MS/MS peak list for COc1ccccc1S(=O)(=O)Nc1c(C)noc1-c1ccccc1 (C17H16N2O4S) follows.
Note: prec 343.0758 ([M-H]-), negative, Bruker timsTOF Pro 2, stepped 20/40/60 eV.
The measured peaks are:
171.012 (int. 100.0) | 107.051 (int. 14.9) | 77.041 (int. 12.5) | 343.077 (int. 7.6) | 105.035 (int. 2.3)
CCS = 170.6
